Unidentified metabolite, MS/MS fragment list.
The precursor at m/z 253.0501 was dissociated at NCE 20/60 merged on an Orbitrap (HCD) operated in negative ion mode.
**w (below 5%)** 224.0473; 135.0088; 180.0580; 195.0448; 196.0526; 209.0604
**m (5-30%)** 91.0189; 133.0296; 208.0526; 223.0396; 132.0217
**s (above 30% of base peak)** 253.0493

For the [M-H]- case the neutral comes to 253.0501 + 1.0073 = 254.0574 Da.
Mass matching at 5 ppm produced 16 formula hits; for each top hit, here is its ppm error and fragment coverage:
C15H10O4 -2.1 ppm, 100%
C6H12FN4O4P -2.5 ppm, 100%
C7H12ClFN4O3 -3.2 ppm, 76%
Tied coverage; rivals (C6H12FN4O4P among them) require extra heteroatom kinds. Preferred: C15H10O4, -2.1 ppm, RDBE 11.
Top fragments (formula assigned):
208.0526 C14H8O2-, loss of CHO2
133.0296 C8H5O2-, loss of C7H4O2
132.0217 C8H4O2-, loss of C7H5O2
91.0189 C6H3O-, loss of C9H6O3
Structural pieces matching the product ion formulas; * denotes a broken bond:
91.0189 *c1ccc(O)cc1
Best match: daidzein (C15H10O4), SMILES c1oc2cc(O)ccc2c(=O)c1-c1ccc(O)cc1
What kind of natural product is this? Shikimates and Phenylpropanoids; Isoflavonoids
